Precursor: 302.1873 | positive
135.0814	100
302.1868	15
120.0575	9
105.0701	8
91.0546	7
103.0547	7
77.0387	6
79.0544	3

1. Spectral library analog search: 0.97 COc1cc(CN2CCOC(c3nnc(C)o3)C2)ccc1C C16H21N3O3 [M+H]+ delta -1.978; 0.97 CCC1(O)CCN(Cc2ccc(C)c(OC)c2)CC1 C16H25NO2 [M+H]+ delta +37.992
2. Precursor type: [M+H]+
3. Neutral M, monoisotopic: 301.1790
4. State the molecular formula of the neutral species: C17H23N3O2
5. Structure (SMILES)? c1cc(C)c(OC)cc1CNc1nnc(CC2CCCC2)o1
6. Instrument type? Bruker timsTOF Pro 2
7. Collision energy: 20/40/60 eV combined
